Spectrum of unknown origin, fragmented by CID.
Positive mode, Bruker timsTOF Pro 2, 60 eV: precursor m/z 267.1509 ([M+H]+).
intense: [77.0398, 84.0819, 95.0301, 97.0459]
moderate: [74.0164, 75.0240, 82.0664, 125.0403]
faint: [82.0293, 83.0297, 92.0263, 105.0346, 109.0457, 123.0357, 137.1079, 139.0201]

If [M+H]+ is correct, the neutral compound is 267.1509 - 1.0073 = 266.1436 Da.
Q: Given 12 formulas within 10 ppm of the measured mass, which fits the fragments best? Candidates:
C14H19FN2O2 +2.1 ppm, 100%
C11H20F2N2O3 -2.2 ppm, 91%
C14H22N2OS -6.2 ppm, 59%
C17H18N2O +6.4 ppm, 58%
C7H16F2N8O +7.9 ppm, 90%
Fragment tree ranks C14H19FN2O2 first (+2.1 ppm, RDBE 6).
Peak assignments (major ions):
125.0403 C7H6FO+, loss of C7H14N2O
97.0459 C6H6F+, loss of C8H14N2O2
95.0301 C6H4F+, loss of C8H16N2O2
84.0819 C5H10N+, loss of C9H10FNO2; tetrahydropyridinium (piperidine type)
82.0664 C5H8N+, loss of C9H12FNO2
Pieces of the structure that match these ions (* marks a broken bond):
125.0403 *COc1ccccc1F
97.0459 *c1ccccc1F
95.0301 *c1ccccc1F
82.0664 *C1CCCN(*)C1
The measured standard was 1-(3-aminopiperidin-1-yl)-3-(2-fluorophenoxy)propan-1-one (C14H19FN2O2), SMILES NC1CCCN(C(=O)CCOc2ccccc2F)C1.
